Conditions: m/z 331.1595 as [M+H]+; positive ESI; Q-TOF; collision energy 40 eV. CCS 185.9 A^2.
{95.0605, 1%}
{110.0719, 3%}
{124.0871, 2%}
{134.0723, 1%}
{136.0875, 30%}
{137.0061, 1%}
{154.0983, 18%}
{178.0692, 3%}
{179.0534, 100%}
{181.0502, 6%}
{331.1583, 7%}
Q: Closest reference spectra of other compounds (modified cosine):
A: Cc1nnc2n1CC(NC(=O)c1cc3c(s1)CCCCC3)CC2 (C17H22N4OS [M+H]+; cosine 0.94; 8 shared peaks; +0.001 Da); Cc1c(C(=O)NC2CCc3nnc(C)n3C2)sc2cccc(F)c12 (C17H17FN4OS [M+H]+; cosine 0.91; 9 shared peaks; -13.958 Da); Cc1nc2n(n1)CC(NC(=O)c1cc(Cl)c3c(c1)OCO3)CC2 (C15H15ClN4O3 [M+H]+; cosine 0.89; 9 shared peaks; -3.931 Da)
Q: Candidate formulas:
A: C12H17F3N8 (-1.8 ppm), C17H22N4OS (+2.4 ppm), C12H28FN2O3PS (-6.1 ppm), C10H19FN10S (+7.1 ppm), C18H23N2O2P (+7.6 ppm); 46 CHNOPSFCl formulas within 10 ppm
Q: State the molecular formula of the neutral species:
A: C17H22N4OS
Q: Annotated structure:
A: Cc1nnc2n1CC(NC(=O)c1cc3c(s1)CCC(C)C3)CC2
